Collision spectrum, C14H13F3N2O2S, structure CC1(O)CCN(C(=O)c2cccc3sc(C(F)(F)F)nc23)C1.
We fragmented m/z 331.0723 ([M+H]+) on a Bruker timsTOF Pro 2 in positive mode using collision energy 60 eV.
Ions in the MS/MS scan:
# over 30%
132.999, 201.994 [C8H3F3NS+], 229.993
# 5 to 30%
106.995
# up to 5%
181.988
